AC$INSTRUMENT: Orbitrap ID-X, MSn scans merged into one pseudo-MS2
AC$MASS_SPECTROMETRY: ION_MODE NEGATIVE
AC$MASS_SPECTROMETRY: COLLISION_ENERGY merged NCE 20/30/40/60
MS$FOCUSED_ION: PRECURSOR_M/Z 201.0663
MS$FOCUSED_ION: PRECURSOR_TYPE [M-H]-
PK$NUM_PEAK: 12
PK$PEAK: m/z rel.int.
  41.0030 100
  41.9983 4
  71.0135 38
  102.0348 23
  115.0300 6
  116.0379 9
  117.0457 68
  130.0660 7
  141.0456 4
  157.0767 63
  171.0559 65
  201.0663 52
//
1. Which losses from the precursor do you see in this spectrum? CH2O (formaldehyde) to 171.0559, CO2 (carbon dioxide) to 157.0767
2. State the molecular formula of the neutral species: C11H10N2O2
3. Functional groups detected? carboxylic acid; aniline nitrogen; nitrile; benzene ring
4. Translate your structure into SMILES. C1(C(=O)O)CN(c2ccccc2C#N)C1
5. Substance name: 1-(2-Cyanophenyl)azetidine-3-carboxylic acid
